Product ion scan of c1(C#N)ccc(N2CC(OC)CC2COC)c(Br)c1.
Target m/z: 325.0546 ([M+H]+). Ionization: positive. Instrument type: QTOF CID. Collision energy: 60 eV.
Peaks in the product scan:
strong (>30%): 115.0422 [C8H5N+] 129.0449 [C8H5N2+] 142.0535 [C9H6N2+] 155.0617 [C10H7N2+] 179.9456 [C7H3BrN+] 181.0765 [C12H9N2+]
medium (5-30%): 100.0184 [C7H2N+] 140.0502 169.0767 [C11H9N2+]
CCS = 162.2
